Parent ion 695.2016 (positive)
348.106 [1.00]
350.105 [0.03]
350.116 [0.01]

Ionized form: [2M+H]+
Molecular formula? C15H16F3NO5
Instrument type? Bruker timsTOF Pro 2
Collision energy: 20 eV
CCS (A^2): 243.8
